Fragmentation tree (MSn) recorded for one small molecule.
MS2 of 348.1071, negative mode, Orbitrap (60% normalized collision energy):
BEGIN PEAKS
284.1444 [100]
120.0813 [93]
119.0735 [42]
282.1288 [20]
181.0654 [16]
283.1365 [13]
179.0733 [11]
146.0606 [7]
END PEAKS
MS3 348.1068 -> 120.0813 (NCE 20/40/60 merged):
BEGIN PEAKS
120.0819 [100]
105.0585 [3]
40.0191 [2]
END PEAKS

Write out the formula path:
C21H18NO2S- -(C13H8O2S)-> C8H10N-
Question: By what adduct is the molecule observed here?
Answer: [M-H]-
Question: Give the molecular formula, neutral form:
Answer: C21H19NO2S
Question: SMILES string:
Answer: O=S(=O)(Nc1cc(C)cc(C)c1)c1ccc2c(c1)Cc1ccccc1-2
